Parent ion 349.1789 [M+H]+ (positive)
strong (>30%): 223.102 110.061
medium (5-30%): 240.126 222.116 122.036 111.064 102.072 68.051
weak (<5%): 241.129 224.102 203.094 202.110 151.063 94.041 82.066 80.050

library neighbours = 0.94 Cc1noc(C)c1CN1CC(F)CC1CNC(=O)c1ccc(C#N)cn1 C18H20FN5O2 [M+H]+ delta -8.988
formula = C16H21FN6O2
fragments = 240.126 C10H15FN5O+, 222.116 C10H13FN5+, 102.072 C5H9FN+, 82.066 C5H8N+, 68.051 C4H6N+
smiles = Cc1noc(C)c1CN1CC(F)CC1CNC(=O)c1nccnc1N
instrument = Bruker timsTOF Pro 2
collision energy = 40 eV
ccs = 177.6
